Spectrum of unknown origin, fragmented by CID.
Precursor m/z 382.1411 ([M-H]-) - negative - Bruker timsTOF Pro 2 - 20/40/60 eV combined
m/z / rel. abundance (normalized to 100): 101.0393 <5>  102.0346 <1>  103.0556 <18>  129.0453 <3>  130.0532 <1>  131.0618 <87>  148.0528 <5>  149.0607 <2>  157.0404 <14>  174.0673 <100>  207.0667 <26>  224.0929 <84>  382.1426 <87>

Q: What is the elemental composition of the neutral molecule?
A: C20H21N3O5
Q: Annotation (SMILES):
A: COc1ccc(C(CC(=O)O)NC(=O)Cc2n[nH]c3ccccc23)cc1OC
